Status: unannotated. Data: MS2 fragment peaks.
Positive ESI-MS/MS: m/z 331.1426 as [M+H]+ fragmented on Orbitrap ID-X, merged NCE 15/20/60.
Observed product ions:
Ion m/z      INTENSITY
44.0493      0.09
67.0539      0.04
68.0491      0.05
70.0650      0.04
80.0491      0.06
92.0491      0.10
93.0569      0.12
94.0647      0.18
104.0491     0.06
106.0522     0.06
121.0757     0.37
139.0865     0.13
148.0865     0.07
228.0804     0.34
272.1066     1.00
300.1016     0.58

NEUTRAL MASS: 330.1362
PRECURSOR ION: C13H23N4O4S+
FRAGMENTS: 300.1016 C12H18N3O4S+; 272.1066 C11H18N3O3S+; 121.0757 C7H9N2+
NEUTRAL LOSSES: CH5N (methylamine) to 300.1016
FORMULA: C13H22N4O4S
RDBE: 5
GROUPS: amide; aniline nitrogen; sulfonamide; pyridine
SMILES: CCOCCNS(=O)(=O)c1cccc(N(C)CC(=O)NC)n1
